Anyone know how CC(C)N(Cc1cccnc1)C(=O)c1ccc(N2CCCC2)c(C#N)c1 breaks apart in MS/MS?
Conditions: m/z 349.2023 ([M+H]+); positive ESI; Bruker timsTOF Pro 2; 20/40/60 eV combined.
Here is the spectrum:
93.0584 4.6 / 94.0663 22.8 / 129.0456 4.4 / 154.0658 4.8 / 156.0705 2.3 / 157.0412 7.0 / 171.0926 6.1 / 182.0614 5.2 / 198.1032 2.4 / 199.0877 77.7 / 264.1503 3.9 / 349.2032 100.0
